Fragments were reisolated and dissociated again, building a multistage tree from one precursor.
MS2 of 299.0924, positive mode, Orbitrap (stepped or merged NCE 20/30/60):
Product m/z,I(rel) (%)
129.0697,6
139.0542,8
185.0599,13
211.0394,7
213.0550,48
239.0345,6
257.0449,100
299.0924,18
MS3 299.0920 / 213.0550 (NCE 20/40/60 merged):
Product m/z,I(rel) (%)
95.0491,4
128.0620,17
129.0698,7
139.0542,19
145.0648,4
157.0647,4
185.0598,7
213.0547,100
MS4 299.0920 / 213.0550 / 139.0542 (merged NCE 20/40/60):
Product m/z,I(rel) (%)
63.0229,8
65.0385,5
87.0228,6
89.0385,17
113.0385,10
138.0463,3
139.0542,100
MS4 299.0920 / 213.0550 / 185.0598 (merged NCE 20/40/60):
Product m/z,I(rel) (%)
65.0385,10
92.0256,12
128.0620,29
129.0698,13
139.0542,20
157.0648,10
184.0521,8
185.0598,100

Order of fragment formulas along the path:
C17H15O5+, minus C4H6O2 gives C13H9O3+, minus CO gives C12H9O2+
In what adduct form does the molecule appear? [M+H]+
What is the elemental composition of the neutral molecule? C17H14O5
To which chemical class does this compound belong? Organoheterocyclic compounds > Benzopyrans > 1-benzopyrans
Proposed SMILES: CC(C)Oc1ccc2c(=O)c3cc(C(=O)O)ccc3oc2c1
